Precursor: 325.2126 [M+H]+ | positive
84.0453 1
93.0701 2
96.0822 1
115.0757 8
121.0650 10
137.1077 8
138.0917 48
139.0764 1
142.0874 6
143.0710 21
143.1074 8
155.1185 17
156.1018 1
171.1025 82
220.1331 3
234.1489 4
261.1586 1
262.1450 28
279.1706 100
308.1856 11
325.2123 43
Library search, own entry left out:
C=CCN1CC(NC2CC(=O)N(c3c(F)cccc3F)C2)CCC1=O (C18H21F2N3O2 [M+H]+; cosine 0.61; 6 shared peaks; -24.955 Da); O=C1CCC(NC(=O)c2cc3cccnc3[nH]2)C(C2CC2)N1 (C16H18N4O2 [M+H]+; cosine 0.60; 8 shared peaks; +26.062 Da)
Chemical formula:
C17H28N2O4
Note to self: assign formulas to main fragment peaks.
279.1706 C15H23N2O3+; 171.1025 C9H15O3+; 138.0917 C8H12NO+
Structure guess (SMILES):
N(C(=O)CC(C)(C)CC(=O)OCC)C1CCC(=O)NC1C1CC1
MS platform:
Bruker timsTOF Pro 2
Energy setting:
20 eV
CCS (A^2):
182.4
